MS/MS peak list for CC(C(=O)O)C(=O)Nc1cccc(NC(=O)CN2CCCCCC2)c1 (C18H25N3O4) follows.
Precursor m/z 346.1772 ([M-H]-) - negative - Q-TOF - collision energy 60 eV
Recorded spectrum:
90.0344 (2)  91.0296 (3)  106.0525 (7)  107.0606 (100)  155.1200 (2)  246.1604 (7)
CCS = 199.0
